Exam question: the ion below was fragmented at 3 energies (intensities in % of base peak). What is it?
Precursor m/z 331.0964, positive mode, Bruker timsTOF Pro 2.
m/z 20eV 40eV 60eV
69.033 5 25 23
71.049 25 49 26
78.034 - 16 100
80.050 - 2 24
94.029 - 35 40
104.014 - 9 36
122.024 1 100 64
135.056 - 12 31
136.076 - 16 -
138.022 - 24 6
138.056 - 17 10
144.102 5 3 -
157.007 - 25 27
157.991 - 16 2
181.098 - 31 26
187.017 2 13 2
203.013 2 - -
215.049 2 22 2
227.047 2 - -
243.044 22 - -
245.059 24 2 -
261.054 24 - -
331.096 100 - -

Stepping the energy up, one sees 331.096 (C13H19N2O6S+) lose its lead to 78.034 (C5H4N+).
1. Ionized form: [M+H]+
2. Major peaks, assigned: 261.054 C9H13N2O5S+, 245.059 C9H13N2O4S+, 243.044 C9H11N2O4S+, 215.049 C8H11N2O3S+, 187.017 C6H7N2O3S+, 157.991 C5H4NO3S+, 157.007 C5H5N2O2S+, 138.022 C3H8NO3S+
3. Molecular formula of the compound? C13H18N2O6S
4. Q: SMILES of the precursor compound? N(C(C)COC1CCOC1)S(=O)(=O)c1ccc(C(=O)O)nc1
5. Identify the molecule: 5-{[1-(oxolan-3-yloxy)propan-2-yl]sulfamoyl}pyridine-2-carboxylic acid
